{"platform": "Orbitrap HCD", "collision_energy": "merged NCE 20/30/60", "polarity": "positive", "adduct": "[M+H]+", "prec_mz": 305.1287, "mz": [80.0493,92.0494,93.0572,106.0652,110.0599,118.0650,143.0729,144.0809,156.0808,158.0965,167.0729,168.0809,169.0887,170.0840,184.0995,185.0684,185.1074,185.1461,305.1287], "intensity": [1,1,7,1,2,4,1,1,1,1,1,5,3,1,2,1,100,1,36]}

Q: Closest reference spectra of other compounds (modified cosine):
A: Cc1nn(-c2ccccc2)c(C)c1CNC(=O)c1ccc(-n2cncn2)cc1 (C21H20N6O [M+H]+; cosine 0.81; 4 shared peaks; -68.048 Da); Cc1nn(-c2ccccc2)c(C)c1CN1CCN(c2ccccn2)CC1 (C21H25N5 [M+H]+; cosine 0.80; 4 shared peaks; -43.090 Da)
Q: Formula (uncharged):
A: C19H16N2O2
Q: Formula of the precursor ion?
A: C19H17N2O2+
Q: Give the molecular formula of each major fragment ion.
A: 185.1074 C12H13N2+, 168.0809 C12H10N+, 93.0572 C6H7N+
Q: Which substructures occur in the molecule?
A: amide, phenol, benzene ring, pyridine
Q: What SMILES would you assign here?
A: O=C(Nc1ccc(Cc2ccncc2)cc1)c1ccccc1O
